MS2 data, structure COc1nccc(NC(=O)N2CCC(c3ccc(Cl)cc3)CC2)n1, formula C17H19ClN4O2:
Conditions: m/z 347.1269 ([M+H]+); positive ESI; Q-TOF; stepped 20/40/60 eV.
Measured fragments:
152.0457:100[C6H6N3O2+] 196.0891:38[C11H15ClN+] 347.1278:31[C17H20ClN4O2+] 125.0155:30[C7H6Cl+] 108.0561:19[C5H6N3+] 129.0701:14[C10H9+] 144.0934:12[C11H12+] 127.0511:10 179.0621:8[C11H12Cl+] 151.0311:7[C9H8Cl+] 109.0401:7[C5H5N2O+] 128.0616:5[C10H8+] 143.0858:5[C11H11+] 222.0688:4[C12H13ClNO+] 116.0623:4[C9H8+] 115.0547:4[C9H7+] 180.0602:3
